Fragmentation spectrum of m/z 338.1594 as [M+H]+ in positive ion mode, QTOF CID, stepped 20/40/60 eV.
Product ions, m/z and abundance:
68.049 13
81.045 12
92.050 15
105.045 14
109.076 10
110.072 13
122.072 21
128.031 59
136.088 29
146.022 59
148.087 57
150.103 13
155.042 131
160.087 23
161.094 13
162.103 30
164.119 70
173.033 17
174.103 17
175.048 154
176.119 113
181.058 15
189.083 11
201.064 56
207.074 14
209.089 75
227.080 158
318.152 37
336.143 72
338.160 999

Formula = C16H18F3N5
Smiles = FC(F)(F)c1cccc(N2CCC(c3n[nH]c(C4CC4)n3)CC2)n1
